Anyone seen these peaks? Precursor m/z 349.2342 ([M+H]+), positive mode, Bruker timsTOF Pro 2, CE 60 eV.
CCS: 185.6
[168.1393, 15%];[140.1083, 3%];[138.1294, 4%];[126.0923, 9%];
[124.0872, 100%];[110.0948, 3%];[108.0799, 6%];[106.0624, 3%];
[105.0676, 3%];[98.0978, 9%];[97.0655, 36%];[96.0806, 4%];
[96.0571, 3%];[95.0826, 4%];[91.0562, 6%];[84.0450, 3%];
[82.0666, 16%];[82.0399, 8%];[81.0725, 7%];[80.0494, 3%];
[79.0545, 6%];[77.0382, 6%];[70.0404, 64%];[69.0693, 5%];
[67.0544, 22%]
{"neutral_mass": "348.2274", "formula": "C17H28N6O2", "groups": "secondary amine", "smiles": "CC(CCn1cncn1)NC(c1nc(C(C)C)no1)C1CCOCC1", "name": "[(oxan-4-yl)[3-(propan-2-yl)-1,2,4-oxadiazol-5-yl]methyl][4-(1H-1,2,4-triazol-1-yl)butan-2-yl]amine"}
